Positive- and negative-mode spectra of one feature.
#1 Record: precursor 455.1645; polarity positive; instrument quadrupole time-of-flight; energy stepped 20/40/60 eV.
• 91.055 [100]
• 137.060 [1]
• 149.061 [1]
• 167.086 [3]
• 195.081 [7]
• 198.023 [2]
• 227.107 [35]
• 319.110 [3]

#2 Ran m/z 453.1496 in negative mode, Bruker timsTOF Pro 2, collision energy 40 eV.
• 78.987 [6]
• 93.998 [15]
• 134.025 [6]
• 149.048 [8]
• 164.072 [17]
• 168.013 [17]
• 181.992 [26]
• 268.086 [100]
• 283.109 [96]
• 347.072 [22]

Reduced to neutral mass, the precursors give 454.1572 from 455.1645 as [M+H]+, 454.1569 from 453.1496 as [M-H]-.
{"formula": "C24H26N2O5S", "fragments": "from the [M-H]- precursor, 283.109 C16H15N2O3-; 181.992 C7H4NO3S-; 168.013 C7H6NO2S-; 164.072 C9H10NO2-; 93.998 CH4NO2S-", "smiles": "COc1cc(CN(C)C(=O)c2ccccc2NS(C)(=O)=O)ccc1OCc1ccccc1"}
